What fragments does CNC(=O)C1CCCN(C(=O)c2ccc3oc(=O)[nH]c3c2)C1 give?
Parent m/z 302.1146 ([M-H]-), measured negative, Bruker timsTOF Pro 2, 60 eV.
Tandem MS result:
133.0164|96 C7H3NO2-,134.0236|100 C7H4NO2-,189.0290|11 C9H5N2O3-
Ion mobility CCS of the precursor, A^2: 178.3
